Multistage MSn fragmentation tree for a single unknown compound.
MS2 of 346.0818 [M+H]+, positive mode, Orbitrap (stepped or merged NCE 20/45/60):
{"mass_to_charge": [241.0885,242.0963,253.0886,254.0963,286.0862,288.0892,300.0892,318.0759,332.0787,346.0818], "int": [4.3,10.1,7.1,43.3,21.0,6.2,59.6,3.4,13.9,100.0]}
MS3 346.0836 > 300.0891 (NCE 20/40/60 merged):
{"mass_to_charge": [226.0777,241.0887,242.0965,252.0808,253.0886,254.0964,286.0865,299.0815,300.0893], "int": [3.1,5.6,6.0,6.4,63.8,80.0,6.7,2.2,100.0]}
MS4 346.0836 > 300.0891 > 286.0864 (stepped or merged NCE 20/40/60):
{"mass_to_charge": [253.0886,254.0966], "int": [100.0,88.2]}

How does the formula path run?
C19H12N3O4+ -(NO2)-> C19H12N2O2+ -(N)-> C19H12NO2+
1. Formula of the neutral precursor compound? C19H11N3O4
2. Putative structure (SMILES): [O-][N+](=O)c1ccc2c(c1)c(-c1ccccc1)nc1cc([N+](=O)[O-])ccc12
